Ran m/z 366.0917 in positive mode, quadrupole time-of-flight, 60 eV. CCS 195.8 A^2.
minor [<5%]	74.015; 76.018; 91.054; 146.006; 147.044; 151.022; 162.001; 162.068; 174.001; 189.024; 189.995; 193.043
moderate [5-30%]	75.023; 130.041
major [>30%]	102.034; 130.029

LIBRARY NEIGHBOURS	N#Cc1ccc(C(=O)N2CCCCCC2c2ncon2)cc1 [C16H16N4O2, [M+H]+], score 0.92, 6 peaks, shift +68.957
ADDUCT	[M+H]+
CANDIDATE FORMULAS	C19H15N3O3S (+2.8 ppm), C11H26Cl2N3O2PS (-4.4 ppm), C14H13F2N7OS (-7.2 ppm); 125 CHNOPSFCl formulas within 10 ppm
FORMULA	C19H15N3O3S
SMILES	COc1ccc(-c2csc(NC(=O)c3ccc(C#N)cc3)n2)cc1OC
NAME	4-cyano-N-[4-(3,4-dimethoxyphenyl)-1,3-thiazol-2-yl]benzamide
